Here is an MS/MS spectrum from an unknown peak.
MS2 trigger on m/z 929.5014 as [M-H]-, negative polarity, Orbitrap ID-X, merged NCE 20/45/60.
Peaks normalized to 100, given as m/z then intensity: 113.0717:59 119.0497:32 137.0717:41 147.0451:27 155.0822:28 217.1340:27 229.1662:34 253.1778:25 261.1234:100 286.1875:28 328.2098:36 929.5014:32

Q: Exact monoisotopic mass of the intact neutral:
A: 930.5076
Q: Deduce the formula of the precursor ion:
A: C46H65N12O9-
Q: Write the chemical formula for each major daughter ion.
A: 261.1234 C14H17N2O3-; 253.1778 C11H21N6O-; 217.1340 C13H17N2O-; 147.0451 C9H7O2-; 119.0497 C8H7O-
Q: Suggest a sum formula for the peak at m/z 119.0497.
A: C8H7O-
Q: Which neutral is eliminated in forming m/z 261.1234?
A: C32H48N10O6
Q: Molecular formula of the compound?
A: C46H66N12O9
Q: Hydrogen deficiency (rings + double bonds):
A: 20
Q: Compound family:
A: Carboxylic acids and derivatives / Amino acids, peptides, and analogues
Q: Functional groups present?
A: carboxylic acid; amide; phenol; primary amine; guanidine; benzene ring; pyrrolidine
Q: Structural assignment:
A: CCC(C)C(NC(=O)C(Cc1ccc(O)cc1)NC(=O)C(NC(=O)C(N)CCCN=C(N)N)C(C)C)C(=O)NC(Cc1cnc[nH]1)C(=O)N1CCCC1C(=O)NC(Cc1ccccc1)C(=O)O
Q: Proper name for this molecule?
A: Angiotensin iii
